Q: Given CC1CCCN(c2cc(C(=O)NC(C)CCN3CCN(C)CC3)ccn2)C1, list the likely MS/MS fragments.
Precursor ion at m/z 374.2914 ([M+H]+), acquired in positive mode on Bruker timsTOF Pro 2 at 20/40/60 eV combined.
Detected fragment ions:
**high (over 30%)** 175.1238 [C11H15N2+] / 203.1186 [C12H15N2O+] / 274.1918 [C16H24N3O+] / 374.2921 [C21H36N5O+]
**mid (5 to 30%)** 98.0966 [C6H12N+] / 148.1127
**low (up to 5%)** 94.0659 [C6H8N+] / 107.0605 [C6H7N2+] / 113.1078 [C6H13N2+] / 220.1445 [C12H18N3O+] / 246.1607 [C14H20N3O+]
CCS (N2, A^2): 202.6
